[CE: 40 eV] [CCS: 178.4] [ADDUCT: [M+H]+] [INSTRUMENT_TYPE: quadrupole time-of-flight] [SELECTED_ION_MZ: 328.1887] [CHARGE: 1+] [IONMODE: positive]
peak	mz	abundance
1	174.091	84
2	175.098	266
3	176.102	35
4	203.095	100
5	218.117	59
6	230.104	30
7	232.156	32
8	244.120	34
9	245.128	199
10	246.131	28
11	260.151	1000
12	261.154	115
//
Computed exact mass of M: 327.1808. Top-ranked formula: C16H21N7O. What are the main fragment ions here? 260.151 C13H18N5O+; 245.128 C12H15N5O+; 175.098 C9H11N4+. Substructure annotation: amide; pyrazole; pyrimidine. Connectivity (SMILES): CN(CCn1cccn1)C(=O)c1cc(C(C)(C)C)n2ncnc2n1.
